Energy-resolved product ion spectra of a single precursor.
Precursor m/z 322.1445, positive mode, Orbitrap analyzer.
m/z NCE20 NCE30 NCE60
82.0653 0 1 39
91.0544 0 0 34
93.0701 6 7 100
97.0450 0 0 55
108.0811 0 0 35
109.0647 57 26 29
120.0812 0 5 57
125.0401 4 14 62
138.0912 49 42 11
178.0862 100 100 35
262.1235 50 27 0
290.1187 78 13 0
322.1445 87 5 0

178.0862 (C10H12NO2+) rules the low-energy spectrum, and 93.0701 (C7H9+) rules the high-energy one.
adduct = [M+H]+
fragments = 290.1187 C16H17FNO3+, 262.1235 C15H17FNO2+, 178.0862 C10H12NO2+, 138.0912 C8H12NO+, 125.0401 C7H6FO+, 120.0812 C8H10N+, 109.0647 C7H9O+, 108.0811 C7H10N+
formula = C17H20FNO4
smiles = COC(=O)C1CC12CCN(C(=O)COc1ccc(F)cc1)CC2
